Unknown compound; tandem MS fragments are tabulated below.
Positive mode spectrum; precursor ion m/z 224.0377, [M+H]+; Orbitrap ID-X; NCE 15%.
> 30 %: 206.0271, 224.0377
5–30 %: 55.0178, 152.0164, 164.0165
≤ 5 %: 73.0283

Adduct [M+H]+ -> M = 224.0377 - 1.0073 = 223.0304 Da
Formula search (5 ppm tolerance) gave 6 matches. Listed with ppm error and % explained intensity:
C10H9NO3S +0.5 ppm, 100%
C8H3F2N5O -0.6 ppm, 74%
C8H11F2NS2 +1.5 ppm, 0%
C5H10ClN5OS +4.3 ppm, 14%
C7H10FNO4S -4.6 ppm, 16%
m/z 152.0164 is explained by C10H9NO3S as C7H6NOS+; no subformula of C8H3F2N5O matches it.
C10H9NO3S is favoured by the fragmentation data (+0.5 ppm; RDBE 7).
Annotated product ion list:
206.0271 C10H8NO2S+, loss of water (H2O)
164.0165 C8H6NOS+, loss of acetic acid (C2H4O2)
152.0164 C7H6NOS+, loss of C3H4O2
73.0283 C3H5O2+, loss of C7H5NOS
55.0178 C3H3O+, loss of C7H7NO2S
These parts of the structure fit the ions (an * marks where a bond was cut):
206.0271 *C(=O)CCn1sc2ccccc2c1=O
164.0165 *Cn1sc2ccccc2c1=O
152.0164 *n1sc2ccccc2c1=O
73.0283 *CCC(=O)O
Conclusion: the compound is O=C(O)CCn1sc2ccccc2c1=O, formula C10H9NO3S.
